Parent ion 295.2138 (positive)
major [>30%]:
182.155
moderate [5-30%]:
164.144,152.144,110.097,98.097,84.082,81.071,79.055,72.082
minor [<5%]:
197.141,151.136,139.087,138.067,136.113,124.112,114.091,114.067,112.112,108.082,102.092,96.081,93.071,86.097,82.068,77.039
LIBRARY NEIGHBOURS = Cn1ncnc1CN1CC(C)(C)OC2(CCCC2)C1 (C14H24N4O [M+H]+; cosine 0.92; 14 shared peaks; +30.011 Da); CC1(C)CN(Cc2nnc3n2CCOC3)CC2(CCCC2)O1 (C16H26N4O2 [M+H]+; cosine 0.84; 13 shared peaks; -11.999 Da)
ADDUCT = [M+H]+
NEUTRAL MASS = 294.2056
FORMULA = C15H26N4O2
PRECURSOR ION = C15H27N4O2+
SMILES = CN(C)c1noc(CN2CC(C)(C)OC3(CCCC3)C2)n1
INSTRUMENT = Bruker timsTOF Pro 2
COLLISION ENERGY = 40 eV
CCS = 172.4
